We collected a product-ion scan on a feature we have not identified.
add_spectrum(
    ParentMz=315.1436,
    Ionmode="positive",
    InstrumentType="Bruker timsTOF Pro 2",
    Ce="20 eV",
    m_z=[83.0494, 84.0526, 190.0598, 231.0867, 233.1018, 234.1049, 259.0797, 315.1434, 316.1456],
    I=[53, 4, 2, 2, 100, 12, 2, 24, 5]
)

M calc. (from [M+H]+): 315.1436 - 1.0073 = 314.1363 Da
Accurate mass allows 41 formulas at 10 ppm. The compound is C14H17F3N4O (+2.8 ppm, 7 rings plus double bonds).
Working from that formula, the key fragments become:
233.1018 C9H12F3N4+, loss of C5H6O
83.0494 C5H7O+, loss of C9H11F3N4
In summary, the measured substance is CC1CC1C(=O)N1CCN(c2nccc(C(F)(F)F)n2)CC1, of composition C14H17F3N4O.
